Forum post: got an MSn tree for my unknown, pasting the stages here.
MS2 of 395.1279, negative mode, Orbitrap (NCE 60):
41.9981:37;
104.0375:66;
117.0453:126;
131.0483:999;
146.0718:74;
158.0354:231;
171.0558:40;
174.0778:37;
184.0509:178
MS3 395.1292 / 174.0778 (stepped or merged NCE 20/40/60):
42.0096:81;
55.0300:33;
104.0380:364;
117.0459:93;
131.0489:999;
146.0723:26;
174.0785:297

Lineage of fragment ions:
C19H19N6O2S-, minus C11H11NO2S gives C8H8N5-
- Which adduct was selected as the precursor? [M-H]-
- Formula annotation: C19H20N6O2S
- Annotation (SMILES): Cn1nnnc1-c1cccc(NC(=O)CCC(=O)N2CCc3sccc3C2)c1
